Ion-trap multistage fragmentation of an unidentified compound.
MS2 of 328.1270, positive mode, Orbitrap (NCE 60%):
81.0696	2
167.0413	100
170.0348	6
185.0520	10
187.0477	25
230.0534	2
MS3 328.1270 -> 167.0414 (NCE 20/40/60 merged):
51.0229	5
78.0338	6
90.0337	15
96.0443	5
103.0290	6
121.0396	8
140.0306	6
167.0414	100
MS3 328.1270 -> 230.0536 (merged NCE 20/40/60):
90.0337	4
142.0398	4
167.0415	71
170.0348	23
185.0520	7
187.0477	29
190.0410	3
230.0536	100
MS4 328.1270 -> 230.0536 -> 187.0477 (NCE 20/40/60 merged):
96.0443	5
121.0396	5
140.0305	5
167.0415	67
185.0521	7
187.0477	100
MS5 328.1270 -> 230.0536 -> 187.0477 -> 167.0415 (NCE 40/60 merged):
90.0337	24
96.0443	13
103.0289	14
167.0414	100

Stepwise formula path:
C15H17F3N3O2+ -(C7H12FNO2)-> C8H5F2N2+
C15H17F3N3O2+ -(C6H10O)-> C9H7F3N3O+ -(CHNO)-> C8H6F3N2+ -(FH)-> C8H5F2N2+
Adduct: [M+H]+
Formula: C15H16F3N3O2
Smiles: N(C(=O)c1c(C(F)(F)F)nc2ccccn12)C1CCC(O)CC1
